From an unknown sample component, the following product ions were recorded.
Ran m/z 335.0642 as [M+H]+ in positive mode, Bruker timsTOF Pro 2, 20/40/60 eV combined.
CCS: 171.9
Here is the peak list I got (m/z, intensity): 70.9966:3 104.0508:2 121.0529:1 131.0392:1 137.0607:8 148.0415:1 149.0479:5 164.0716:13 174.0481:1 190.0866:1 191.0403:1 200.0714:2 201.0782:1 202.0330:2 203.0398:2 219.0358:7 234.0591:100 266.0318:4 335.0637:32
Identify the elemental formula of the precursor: C14H15N4O2S2+
What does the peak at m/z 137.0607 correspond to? C8H9O2+
Best-fit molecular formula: C14H14N4O2S2
Rings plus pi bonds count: 10
Structure, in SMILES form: COc1cccc(-c2nc(CSc3nnc[nH]3)cs2)c1OC
